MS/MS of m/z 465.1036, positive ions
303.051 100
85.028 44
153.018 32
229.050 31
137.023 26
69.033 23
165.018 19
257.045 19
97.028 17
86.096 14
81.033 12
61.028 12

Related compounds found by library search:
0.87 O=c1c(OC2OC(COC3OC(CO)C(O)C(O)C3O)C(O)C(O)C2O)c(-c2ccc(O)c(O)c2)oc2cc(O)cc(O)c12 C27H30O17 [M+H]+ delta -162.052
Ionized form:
[M+H]+
What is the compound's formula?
C21H20O12
Ion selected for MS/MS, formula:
C21H21O12+
Annotate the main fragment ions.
303.051 C15H11O7+, 257.045 C14H9O5+, 165.018 C8H5O4+, 153.018 C7H5O4+, 97.028 C5H5O2+, 85.028 C4H5O2+, 81.033 C5H5O+, 69.033 C4H5O+
Instrument:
Orbitrap ID-X
CE:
60% (normalized)
